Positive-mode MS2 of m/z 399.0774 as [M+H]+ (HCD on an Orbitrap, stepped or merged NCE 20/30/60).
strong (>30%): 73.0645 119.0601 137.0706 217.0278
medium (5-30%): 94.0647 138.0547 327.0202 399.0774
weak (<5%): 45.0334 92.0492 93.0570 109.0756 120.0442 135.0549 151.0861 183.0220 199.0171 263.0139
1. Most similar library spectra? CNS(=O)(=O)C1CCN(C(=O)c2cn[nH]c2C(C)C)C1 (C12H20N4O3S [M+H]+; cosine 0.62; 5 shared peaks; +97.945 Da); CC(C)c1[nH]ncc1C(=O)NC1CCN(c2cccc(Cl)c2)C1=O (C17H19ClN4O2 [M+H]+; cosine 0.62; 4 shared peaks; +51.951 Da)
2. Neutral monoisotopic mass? 398.0703
3. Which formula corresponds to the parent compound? C17H19ClN2O5S
4. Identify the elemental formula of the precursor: C17H20ClN2O5S+
5. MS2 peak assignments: 137.0706 C7H9N2O+, 119.0601 C7H7N2+, 73.0645 C4H9O+
6. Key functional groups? amide, methoxy, sulfonamide, benzene ring, pyridine, aryl chloride
7. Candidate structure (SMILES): COCC(C)Oc1ccc(Cl)cc1S(=O)(=O)NC(=O)c1ccnc(C)c1
